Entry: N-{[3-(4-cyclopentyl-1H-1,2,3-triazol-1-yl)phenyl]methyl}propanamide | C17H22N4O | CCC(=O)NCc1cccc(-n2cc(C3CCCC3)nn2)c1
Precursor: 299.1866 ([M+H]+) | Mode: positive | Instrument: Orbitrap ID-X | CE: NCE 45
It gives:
strong (>30%): 91.0538 [C7H7+] 116.0491 [C8H6N+] 130.0646 [C9H8N+] 170.0961 174.0660 299.1870 [C17H23N4O+]
medium (5-30%): 169.0883 198.1275
